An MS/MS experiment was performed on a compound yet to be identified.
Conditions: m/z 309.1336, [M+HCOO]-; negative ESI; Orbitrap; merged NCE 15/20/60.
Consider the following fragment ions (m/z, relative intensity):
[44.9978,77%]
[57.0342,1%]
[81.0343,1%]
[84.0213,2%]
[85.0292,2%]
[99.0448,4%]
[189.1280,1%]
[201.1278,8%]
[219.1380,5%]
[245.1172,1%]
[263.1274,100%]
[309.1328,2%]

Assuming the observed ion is [M+HCOO]-, M is 309.1336 - 44.9982 = 264.1354 Da.
Exam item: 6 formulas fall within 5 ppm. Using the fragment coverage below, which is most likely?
C10H21ClN4O2 +0.4 ppm, 100%
C9H21N4O3P +1.0 ppm, 99%
C13H22F2OS -2.1 ppm, 93%
C15H20O4 -2.9 ppm, 100%
Tie-break: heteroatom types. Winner C15H20O4 (-2.9 ppm, RDBE 6); runner-up C10H21ClN4O2 needs more element kinds.
Fragments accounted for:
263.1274 C15H19O4-, loss of formic acid from the adduct (CH2O2)
219.1380 C14H19O2-, loss of C2H2O4
201.1278 C14H17O-, loss of C2H4O5
44.9978 CHO2-, loss of C15H20O4
What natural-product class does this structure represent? Terpenoids / Sesquiterpenoids
Assigned: (6Z,10E)-4-hydroxy-6-(hydroxymethyl)-10-methyl-3-methylidene-3a,4,5,8,9,11a-hexahydrocyclodeca[b]furan-2-one / C15H20O4 / C=C1C(=O)OC2C=C(C)CCC=C(CO)CC(O)C12
